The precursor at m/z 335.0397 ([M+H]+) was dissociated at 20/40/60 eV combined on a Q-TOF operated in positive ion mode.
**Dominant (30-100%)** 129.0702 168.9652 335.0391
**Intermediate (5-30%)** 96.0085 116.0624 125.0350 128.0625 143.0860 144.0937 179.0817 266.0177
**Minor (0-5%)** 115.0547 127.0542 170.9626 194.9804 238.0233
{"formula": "C15H15BrN2O2", "smiles": "O=C(c1ccon1)N1CCC(c2ccc(Br)cc2)CC1"}
